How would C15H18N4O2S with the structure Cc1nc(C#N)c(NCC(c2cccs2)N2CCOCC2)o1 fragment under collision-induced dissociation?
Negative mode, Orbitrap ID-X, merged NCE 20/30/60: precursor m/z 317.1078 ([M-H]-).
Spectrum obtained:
106.0047:57 121.0278:100 122.0355:9 317.1077:45
